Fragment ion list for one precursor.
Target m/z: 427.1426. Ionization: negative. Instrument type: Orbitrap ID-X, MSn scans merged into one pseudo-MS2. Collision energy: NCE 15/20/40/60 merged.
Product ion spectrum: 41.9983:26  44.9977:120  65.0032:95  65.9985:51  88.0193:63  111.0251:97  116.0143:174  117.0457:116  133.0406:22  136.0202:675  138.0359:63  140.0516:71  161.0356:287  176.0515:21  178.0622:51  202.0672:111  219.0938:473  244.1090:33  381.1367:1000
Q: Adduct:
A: [M+HCOO]-
Q: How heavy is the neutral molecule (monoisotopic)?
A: 382.1441
Q: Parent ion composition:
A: C21H20FN4O5-
Q: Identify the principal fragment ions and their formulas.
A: 381.1367 C20H18FN4O3-, 219.0938 C12H12FN2O-, 136.0202 C7H3FNO-
Q: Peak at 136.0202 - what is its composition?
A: C7H3FNO-
Q: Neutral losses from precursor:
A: CH2O2 (formic acid from the adduct) to 381.1367
Q: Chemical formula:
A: C20H19FN4O3
Q: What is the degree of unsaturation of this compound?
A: 13
Q: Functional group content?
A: amide, benzene ring, pyridine, piperidine, aryl fluoride
Q: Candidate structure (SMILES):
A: O=C(NCC(=O)N1CCC(c2noc3cc(F)ccc23)CC1)c1cccnc1
